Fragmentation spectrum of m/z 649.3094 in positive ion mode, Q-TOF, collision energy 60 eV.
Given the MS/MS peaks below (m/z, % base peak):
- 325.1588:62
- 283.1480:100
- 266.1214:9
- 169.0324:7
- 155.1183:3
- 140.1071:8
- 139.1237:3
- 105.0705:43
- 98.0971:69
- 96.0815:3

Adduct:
[2M+H]+
Which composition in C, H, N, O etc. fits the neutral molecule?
C16H24N2O3S
Peak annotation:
266.1214 C14H20NO2S+, 169.0324 C8H9O2S+, 140.1071 C8H14NO+, 105.0705 C8H9+, 98.0971 C6H12N+
Contained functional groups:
amide; sulfonamide; benzene ring; piperidine
Top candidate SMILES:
CC(=O)N1CCC(CNS(=O)(=O)c2cc(C)ccc2C)CC1
